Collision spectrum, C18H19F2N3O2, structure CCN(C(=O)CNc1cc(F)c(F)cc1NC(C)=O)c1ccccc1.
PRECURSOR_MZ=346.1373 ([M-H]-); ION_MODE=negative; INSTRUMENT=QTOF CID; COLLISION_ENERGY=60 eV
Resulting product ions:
217.0593 0.15
216.0495 0.05
183.0364 0.02
181.0218 0.15 = C8H3F2N2O-
179.0426 0.02 = C9H5F2N2-
168.0126 0.02
167.0426 0.05 = C8H5F2N2-
153.0273 1.00 = C7H3F2N2-
143.0424 0.03 = C6H5F2N2-
142.0338 0.02 = C6H4F2N2-
138.0159 0.07 = C7H2F2N-
133.0211 0.07 = C7H2FN2-
128.0313 0.04 = C6H4F2N-
120.0830 0.06
118.0666 0.18 = C8H8N-
113.0139 0.06
92.0513 0.18
CCS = 173.7
